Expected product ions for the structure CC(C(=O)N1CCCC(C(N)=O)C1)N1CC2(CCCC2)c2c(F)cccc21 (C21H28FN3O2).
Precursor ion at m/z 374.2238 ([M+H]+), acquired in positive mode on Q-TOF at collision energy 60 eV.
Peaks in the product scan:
# ABUNDANT (above 30% of base peak)
124.056 148.056 150.072 162.072 176.088 218.135
# LESS ABUNDANT (5-30%)
109.045 135.049 136.056 138.072 152.087 161.065
Collision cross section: 185.8
